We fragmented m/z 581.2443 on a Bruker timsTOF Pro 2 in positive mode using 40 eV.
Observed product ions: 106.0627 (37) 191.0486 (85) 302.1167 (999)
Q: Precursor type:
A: [2M+Na]+
Q: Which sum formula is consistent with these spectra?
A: C15H18FNO3
Q: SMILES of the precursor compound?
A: O=C(CCc1ccccc1F)NC1(C(=O)O)CCCC1
